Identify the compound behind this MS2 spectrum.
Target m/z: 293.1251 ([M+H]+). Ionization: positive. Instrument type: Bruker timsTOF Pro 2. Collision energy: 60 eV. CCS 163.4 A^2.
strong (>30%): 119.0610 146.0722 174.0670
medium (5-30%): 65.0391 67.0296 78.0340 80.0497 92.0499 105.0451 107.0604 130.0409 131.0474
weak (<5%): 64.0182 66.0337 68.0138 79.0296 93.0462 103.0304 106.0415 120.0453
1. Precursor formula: C13H17N4O4+
2. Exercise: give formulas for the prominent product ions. 174.0670 C9H8N3O+, 146.0722 C8H8N3+, 130.0409 C7H4N3+
3. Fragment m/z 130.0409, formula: C7H4N3+
4. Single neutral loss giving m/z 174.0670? C4H9NO3
5. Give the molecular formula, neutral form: C13H16N4O4
6. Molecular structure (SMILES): COC(=O)C(CO)NC(=O)c1cnn2c(C)cc(C)nc12
